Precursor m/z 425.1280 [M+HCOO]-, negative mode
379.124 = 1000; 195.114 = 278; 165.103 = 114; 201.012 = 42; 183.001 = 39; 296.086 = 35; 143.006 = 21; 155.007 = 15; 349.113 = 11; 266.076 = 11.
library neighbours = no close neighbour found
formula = C19H22ClFN2O3
fragments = 379.124 C19H21ClFN2O3-, 296.086 C15H16ClFNO2-, 195.114 C10H15N2O2-, 183.001 C9H5ClFO-, 165.103 C9H13N2O-
groups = amide, benzene ring, pyrrolidine, aryl fluoride, aryl chloride
smiles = O=C(NC1CC1)C1CC2OCCC2N1C(=O)CCc1ccc(Cl)c(F)c1
instrument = Bruker timsTOF Pro 2
collision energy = 20/40/60 eV combined
ccs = 197.2
